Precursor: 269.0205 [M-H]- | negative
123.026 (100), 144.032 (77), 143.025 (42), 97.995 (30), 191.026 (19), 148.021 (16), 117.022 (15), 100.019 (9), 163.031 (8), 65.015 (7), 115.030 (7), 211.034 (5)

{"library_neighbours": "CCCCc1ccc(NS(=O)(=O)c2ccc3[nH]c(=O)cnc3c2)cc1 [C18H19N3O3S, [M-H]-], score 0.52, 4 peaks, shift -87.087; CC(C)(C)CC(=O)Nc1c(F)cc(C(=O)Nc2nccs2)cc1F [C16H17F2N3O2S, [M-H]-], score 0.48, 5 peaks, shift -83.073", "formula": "C11H8F2N2O2S", "groups": "amide; benzene ring; thiazole", "smiles": "O=C(Nc1nccs1)c1ccc(OC(F)F)cc1", "instrument": "Bruker timsTOF Pro 2", "collision_energy": "60 eV", "ccs": "154.2"}
